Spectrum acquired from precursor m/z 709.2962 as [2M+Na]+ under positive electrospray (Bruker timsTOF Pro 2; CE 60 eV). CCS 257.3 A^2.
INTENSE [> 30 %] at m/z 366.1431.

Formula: C18H21N3O4
